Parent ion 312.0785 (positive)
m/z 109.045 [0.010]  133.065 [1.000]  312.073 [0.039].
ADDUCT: [M+H]+
CANDIDATE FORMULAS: C10H15ClF5NO2 (+0.2 ppm), C18H14ClNO2 (-0.3 ppm), C13H17ClF3NS (-3.2 ppm), C8H14F5N3O2S (-4.7 ppm); 29 CHNOPSFCl formulas within 5 ppm
FORMULA: C18H14ClNO2
FRAGMENTS: 133.065 C9H9O+
SMILES: Cc1ccc(C(=O)Oc2ccc(Cl)c3cccnc23)cc1C
NAME: 5-chloroquinolin-8-yl 3,4-dimethylbenzoate
INSTRUMENT: Orbitrap ID-X
COLLISION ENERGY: NCE 15%
